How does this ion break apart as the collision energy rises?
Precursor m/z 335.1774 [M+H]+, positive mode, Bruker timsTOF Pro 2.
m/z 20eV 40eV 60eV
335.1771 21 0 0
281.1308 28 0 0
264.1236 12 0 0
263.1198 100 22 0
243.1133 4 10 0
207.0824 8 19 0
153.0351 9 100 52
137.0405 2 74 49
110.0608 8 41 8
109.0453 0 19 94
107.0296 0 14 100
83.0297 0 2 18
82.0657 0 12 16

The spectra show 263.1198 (C14H16FN2O2+) as the strongest signal at low energy, with 107.0296 (C7H4F+) taking its place at high energy.
FRAGMENTS: 281.1308 C14H18FN2O3+; 263.1198 C14H16FN2O2+; 243.1133 C14H15N2O2+; 207.0824 C12H12FO2+; 153.0351 C8H6FO2+; 137.0405 C8H6FO+; 109.0453 C7H6F+; 107.0296 C7H4F+
FORMULA: C18H23FN2O3
NAME: 3-[(cyclopropylmethoxy)methyl]-4-fluoro-N-[2-(5-oxopyrrolidin-2-yl)ethyl]benzamide
SMILES: O=C1CCC(CCNC(=O)c2ccc(F)c(COCC3CC3)c2)N1
